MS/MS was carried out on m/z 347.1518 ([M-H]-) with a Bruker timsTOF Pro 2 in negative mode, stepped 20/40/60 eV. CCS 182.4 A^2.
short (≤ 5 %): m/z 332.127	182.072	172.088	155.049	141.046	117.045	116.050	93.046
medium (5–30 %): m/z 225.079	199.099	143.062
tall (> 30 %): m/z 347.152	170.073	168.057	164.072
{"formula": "C20H20N4O2", "smiles": "COC(C(=O)N1CCc2nc[nH]c2C1c1cccnc1)c1ccccc1"}
